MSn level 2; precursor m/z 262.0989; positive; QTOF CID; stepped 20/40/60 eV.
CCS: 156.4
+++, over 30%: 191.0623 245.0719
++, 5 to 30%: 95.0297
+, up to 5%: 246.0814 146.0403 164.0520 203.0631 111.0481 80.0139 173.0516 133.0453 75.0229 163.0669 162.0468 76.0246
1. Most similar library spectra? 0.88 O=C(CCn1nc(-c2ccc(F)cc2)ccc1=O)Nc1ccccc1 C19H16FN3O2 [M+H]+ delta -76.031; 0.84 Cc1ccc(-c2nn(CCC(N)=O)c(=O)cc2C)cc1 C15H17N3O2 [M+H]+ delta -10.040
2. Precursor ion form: [M+H]+
3. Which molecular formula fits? C13H12FN3O2
4. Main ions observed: 246.0814 C13H11FN2O2+; 245.0719 C13H10FN2O2+; 191.0623 C10H8FN2O+; 95.0297 C6H4F+
5. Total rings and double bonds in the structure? 9
6. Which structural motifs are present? amide, benzene ring, aryl fluoride
7. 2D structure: NC(=O)CCn1nc(-c2ccc(F)cc2)ccc1=O
